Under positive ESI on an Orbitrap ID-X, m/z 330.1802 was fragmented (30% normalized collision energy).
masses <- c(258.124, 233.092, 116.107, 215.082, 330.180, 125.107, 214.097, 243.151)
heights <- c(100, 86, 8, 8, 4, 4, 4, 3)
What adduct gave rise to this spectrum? [M+H]+. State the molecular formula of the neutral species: C18H23N3O3. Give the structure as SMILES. COc1cccc(-c2nc(C(=O)N3CCOCC3(C)C)c(C)[nH]2)c1.
